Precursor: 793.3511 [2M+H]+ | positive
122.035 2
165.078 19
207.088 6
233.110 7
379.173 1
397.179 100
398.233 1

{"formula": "C20H21FN6O2", "fragments": "207.088 C9H11N4O2+", "smiles": "Cc1nn(-c2ccccc2F)c(C)c1C1COCCN1C(=O)c1nccnc1N", "instrument": "Bruker timsTOF Pro 2", "collision_energy": "stepped 20/40/60 eV", "ccs": "274.0"}
